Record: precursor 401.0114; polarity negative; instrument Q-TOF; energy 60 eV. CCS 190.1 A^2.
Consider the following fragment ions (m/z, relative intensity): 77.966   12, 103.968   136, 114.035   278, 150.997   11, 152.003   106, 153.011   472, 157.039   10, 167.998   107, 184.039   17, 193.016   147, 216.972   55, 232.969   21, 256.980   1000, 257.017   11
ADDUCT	[M-H]-
FORMULA	C17H11ClN4O4S
GROUPS	aniline nitrogen, nitrile, sulfonamide, benzene ring, aryl chloride
SMILES	N#Cc1cccc(-c2nnc(NS(=O)(=O)c3cc(Cl)cc4c3OCC4)o2)c1
